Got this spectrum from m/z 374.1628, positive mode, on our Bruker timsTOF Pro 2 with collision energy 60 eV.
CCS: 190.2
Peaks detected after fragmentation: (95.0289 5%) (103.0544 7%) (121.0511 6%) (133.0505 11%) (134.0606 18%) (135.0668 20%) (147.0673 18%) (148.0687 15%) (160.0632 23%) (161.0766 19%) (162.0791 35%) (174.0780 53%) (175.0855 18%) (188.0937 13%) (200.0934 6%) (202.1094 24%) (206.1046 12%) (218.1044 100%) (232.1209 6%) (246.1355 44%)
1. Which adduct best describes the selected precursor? [M+H]+
2. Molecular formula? C18H20FN5O3
3. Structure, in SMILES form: c1(OCC(O)Cn2cnc3c(N4CCOCC4)ncnc32)ccc(F)cc1
4. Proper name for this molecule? 1-(4-fluorophenoxy)-3-[6-(morpholin-4-yl)-9H-purin-9-yl]propan-2-ol
